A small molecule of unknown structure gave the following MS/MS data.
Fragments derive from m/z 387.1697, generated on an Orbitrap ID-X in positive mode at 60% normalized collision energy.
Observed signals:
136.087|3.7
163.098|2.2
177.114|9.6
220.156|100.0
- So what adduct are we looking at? [M+H]+
- If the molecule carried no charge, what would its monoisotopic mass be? 386.1622
- Formula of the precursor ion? C19H24ClN6O+
- Peak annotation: 220.156 C11H18N5+, 177.114 C9H13N4+, 136.087 C7H10N3+
- So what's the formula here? C19H23ClN6O
- Molecular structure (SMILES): Cc1cc(Cl)ccc1NC(=O)N1CCN(C2=CC3=NC(C)CN3C=N2)CC1
- State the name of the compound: N-(4-CHLORO-2-METHYLPHENYL)-4-{2-METHYL-2H,3H-IMIDAZO[1,2-C]PYRIMIDIN-7-YL}PIPERAZINE-1-CARBOXAMIDE
